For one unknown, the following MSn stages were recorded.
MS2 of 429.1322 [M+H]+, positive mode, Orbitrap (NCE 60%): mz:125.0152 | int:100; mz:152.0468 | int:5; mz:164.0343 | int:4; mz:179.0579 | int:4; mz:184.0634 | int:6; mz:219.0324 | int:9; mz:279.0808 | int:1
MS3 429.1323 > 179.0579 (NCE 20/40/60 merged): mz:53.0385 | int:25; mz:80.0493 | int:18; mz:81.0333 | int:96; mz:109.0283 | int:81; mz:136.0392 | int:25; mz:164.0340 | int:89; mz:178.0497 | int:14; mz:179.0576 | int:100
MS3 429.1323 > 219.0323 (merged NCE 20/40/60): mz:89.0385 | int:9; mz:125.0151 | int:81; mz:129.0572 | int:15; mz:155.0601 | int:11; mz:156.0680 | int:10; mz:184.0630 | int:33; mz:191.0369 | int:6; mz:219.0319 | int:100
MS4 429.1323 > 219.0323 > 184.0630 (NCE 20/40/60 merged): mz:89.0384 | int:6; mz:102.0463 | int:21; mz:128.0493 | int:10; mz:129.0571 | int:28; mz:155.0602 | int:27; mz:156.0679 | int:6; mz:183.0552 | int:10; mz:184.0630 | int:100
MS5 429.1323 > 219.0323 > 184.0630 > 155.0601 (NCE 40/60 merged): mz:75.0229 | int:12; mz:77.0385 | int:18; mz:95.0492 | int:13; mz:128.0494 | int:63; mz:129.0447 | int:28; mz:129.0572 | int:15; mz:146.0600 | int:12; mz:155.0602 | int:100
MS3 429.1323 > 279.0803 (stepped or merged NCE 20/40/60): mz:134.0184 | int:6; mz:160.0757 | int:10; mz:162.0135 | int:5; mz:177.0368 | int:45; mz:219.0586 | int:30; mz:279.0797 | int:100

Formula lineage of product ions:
C21H22ClN4O4+ -(C10H14N2O3)-> C11H8ClN2O+ -(Cl)-> C11H8N2O+ -(CHO)-> C10H7N2+
Q: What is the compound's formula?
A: C21H21ClN4O4
Q: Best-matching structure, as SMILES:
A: COc1ccc(C=NNC(=O)c2ccn(Cc3ccc(Cl)cc3)n2)c(OC)c1OC
